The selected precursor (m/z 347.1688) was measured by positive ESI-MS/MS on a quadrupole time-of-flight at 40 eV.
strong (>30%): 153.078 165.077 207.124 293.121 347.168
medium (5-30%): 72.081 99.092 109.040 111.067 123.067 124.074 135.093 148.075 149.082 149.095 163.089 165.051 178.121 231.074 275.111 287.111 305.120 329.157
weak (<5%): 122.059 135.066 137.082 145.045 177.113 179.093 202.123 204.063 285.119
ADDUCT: [M+H]+
PRECURSOR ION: C18H21F2N4O+
FRAGMENTS: 293.121 C14H15F2N4O+, 207.124 C10H15N4O+, 153.078 C6H9N4O+
FORMULA: C18H20F2N4O
RDBE: 10
GROUPS: alcohol; aniline nitrogen; benzene ring; pyrrolidine; pyrimidine; aryl fluoride
SMILES: OC1CC(c2ccc(F)c(F)c2)N(c2cc(NCC3CC3)ncn2)C1
NAME: 1-{6-[(cyclopropylmethyl)amino]pyrimidin-4-yl}-5-(3,4-difluorophenyl)pyrrolidin-3-ol
